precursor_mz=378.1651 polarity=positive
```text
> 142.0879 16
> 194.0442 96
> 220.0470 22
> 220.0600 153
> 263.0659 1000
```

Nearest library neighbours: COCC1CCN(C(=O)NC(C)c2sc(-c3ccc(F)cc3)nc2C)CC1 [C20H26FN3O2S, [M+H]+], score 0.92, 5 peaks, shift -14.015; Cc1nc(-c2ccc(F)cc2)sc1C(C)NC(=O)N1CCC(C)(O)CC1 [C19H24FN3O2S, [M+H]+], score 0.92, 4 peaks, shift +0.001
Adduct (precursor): [M+H]+
Which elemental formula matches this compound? C19H24FN3O2S
Identify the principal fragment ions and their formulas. 263.0659 C13H12FN2OS+; 220.0600 C12H11FNS+; 194.0442 C10H9FNS+
Please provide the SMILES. Cc1nc(-c2ccc(F)cc2)sc1C(C)NC(=O)N1CCC(CO)CC1
Instrument: Bruker timsTOF Pro 2
Collision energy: 40 eV
Collision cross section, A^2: 195.8
